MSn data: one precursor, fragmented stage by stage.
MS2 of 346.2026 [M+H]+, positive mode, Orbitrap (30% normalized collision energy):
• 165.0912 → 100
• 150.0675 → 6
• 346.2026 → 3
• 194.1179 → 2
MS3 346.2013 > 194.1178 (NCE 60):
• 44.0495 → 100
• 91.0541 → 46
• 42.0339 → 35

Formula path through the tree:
C20H28NO4+ -(C9H12O2)-> C11H16NO2+
{"formula": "C20H27NO4", "name": "Bevantolol", "smiles": "c1ccc(OCC(O)CNCCc2ccc(OC)c(OC)c2)cc1C"}
